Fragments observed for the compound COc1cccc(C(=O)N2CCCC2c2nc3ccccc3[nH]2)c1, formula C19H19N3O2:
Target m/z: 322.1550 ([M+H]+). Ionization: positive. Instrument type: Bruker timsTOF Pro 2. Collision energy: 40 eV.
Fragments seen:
77.0386 108 / 92.0259 43 / 107.0495 304 / 119.0608 60 / 135.0447 953 / 156.0689 178 / 169.0764 33 / 171.0924 1000 / 220.1461 24 / 221.1487 44
